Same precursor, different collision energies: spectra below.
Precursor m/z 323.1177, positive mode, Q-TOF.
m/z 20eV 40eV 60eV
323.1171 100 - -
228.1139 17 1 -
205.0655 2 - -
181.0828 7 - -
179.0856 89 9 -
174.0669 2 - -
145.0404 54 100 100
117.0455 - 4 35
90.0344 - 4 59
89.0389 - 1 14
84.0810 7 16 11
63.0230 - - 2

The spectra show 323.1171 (C14H19N4O3S+) as the strongest signal at low energy, with 145.0404 (C8H5N2O+) taking its place at high energy.
Precursor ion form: [M+H]+. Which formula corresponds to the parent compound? C14H18N4O3S. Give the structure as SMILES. CS(=O)(=O)NC1CCCN(C(=O)c2n[nH]c3ccccc23)C1.
